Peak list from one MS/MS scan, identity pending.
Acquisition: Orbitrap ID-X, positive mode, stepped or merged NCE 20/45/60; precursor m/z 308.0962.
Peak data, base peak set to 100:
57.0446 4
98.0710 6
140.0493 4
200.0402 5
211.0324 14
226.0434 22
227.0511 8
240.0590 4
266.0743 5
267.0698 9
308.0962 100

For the [M+H]+ case the neutral comes to 308.0962 - 1.0073 = 307.0889 Da.
Within 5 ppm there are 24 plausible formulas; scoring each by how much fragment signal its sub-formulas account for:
C15H15ClFN3O +0.5 ppm, 100%
C16H13N5S -0.8 ppm, 100%
C10H12F3N5O3 -1.0 ppm, 95%
Rather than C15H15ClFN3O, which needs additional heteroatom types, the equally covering C16H13N5S is selected (-0.8 ppm, RDBE 13).
Fragment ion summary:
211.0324 C12H7N2S+, loss of C4H7N3
98.0710 C4H8N3+, loss of C12H6N2S
Which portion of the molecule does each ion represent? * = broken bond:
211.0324 *c1ncnc2scc(-c3ccccc3)c12
98.0710 *n1nc(C)cc1N
Identified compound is 5-methyl-2-(5-phenylthieno[2,3-d]pyrimidin-4-yl)pyrazol-3-amine; C16H13N5S; c1(C)cc(N)n(-c2ncnc3scc(-c4ccccc4)c23)n1
